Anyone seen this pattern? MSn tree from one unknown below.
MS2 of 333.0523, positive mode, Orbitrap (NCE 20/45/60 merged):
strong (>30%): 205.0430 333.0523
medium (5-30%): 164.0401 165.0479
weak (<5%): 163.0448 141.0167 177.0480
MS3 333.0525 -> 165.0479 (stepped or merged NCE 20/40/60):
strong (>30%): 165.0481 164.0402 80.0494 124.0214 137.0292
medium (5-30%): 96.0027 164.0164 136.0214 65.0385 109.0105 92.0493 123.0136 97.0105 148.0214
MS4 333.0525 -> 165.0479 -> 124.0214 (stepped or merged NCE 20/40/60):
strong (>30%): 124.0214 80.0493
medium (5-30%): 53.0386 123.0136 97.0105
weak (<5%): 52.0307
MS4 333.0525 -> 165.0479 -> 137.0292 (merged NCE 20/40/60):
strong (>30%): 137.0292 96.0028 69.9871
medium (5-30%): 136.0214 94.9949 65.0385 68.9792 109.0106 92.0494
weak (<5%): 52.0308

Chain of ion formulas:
C16H14FN2OS2+ -(C8H5FOS)-> C8H9N2S+ -(C2H3N)-> C6H6NS+
C16H14FN2OS2+ -(C8H5FOS)-> C8H9N2S+ -(CH2N)-> C7H7NS+
- What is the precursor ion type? [M+H]+
- what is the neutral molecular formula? C16H13FN2OS2
- Canonical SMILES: Cc1nc2cc(NC(=O)CSc3ccc(F)cc3)ccc2s1
